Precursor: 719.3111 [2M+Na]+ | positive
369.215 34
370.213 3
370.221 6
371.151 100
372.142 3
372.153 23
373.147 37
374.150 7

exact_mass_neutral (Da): 348.1605
From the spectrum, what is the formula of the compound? C19H25ClN2O2
Instrument: Bruker timsTOF Pro 2
Which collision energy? 20 eV
Collision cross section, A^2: 264.8
